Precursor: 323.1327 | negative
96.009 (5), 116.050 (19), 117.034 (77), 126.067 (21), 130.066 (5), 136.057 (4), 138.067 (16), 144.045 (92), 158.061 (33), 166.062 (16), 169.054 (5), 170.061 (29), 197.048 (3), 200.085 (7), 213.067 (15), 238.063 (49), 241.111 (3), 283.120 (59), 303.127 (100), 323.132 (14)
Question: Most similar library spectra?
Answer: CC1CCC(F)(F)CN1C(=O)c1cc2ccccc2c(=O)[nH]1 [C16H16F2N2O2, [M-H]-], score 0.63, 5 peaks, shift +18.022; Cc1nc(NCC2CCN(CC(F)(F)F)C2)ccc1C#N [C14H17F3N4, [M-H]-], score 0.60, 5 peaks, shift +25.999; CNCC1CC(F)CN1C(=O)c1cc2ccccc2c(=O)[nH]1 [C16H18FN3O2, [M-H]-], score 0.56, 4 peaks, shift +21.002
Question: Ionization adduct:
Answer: [M-H]-
Question: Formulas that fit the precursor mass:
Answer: C7H20ClF3N8O (-0.3 ppm), C15H18F2N4O2 (+0.6 ppm), C19H26Cl2 (-3.6 ppm), C13H26ClN2O3P (+9.3 ppm); 44 CHNOPSFCl formulas within 10 ppm
Question: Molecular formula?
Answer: C15H18F2N4O2
Question: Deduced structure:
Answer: CN(C)c1noc(CCC(=O)NC(c2ccccc2)C(F)F)n1
Question: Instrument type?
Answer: Bruker timsTOF Pro 2
Question: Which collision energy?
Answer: stepped 20/40/60 eV
Question: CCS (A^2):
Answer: 181.0
